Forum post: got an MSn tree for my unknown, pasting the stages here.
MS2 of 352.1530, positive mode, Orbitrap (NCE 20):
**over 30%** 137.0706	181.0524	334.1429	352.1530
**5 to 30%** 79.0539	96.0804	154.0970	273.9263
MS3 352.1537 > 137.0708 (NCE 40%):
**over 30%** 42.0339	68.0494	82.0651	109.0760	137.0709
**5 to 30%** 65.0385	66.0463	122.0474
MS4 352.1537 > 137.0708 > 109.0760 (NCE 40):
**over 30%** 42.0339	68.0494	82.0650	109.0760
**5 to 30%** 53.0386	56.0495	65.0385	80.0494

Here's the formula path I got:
C16H23ClN5O2+ -(C9H14ClN3O)-> C7H9N2O+ -(CO)-> C6H9N2+
adduct: [M+H]+
formula: C16H22ClN5O2
smiles: Cc1cc(CC(=O)NC2CC(Cn3cc(Cl)cn3)CC2O)n(C)n1
